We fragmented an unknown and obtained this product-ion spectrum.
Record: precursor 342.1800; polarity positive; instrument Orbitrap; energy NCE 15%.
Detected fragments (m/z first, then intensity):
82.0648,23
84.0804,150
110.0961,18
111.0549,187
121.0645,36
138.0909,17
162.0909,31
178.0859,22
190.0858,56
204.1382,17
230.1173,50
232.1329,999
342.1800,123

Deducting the [M+H]+ adduct from the precursor gives 342.1800 - 1.0073 = 341.1727 Da.
We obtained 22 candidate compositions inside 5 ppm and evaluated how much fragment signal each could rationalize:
C13H24N7O2P -0.5 ppm, 100%
C12H20FN9O2 +1.0 ppm, 100%
C14H24ClN7O -1.1 ppm, 100%
C19H23N3O3 -3.6 ppm, 100%
Rather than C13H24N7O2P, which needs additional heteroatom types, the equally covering C19H23N3O3 is selected (-3.6 ppm, RDBE 10).
Fragment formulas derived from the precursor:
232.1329 C14H18NO2+, loss of C5H6N2O
230.1173 C14H16NO2+, loss of C5H8N2O
190.0858 C11H12NO2+, loss of C8H12N2O
162.0909 C10H12NO+, loss of C9H12N2O2
121.0645 C8H9O+, loss of C11H15N3O2
111.0549 C5H7N2O+, loss of C14H17NO2
84.0804 C5H10N+, loss of C14H14N2O3; tetrahydropyridinium (piperidine type)
Pieces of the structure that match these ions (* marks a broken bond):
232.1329 *C1CCN(C(=O)C(C)Oc2ccccc2)CC1
230.1173 *C1CCN(C(=O)C(C)Oc2ccccc2)CC1
121.0645 *C(C)Oc1ccccc1
111.0549 *Oc1ncc(C)cn1
The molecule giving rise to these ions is Cc1cnc(OC2CCN(C(=O)C(C)Oc3ccccc3)CC2)nc1 (C19H23N3O3).
